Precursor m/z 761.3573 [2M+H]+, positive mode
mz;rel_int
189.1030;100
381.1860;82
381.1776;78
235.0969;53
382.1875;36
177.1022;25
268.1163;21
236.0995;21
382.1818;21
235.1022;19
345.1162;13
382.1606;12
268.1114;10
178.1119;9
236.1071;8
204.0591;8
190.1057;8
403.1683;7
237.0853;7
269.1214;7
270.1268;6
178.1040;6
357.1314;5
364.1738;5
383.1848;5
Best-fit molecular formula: C22H24N2O4. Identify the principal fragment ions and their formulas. 189.1030 C11H13N2O+, 178.1119 C10H14N2O+, 177.1022 C10H13N2O+. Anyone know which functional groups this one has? amide, lactam, benzene ring. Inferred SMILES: CC1(C)Cc2cccc(OCC(=O)Nc3cccc(N4CCCC4=O)c3)c2O1. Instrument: Bruker timsTOF Pro 2. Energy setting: 40 eV. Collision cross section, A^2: 271.0.
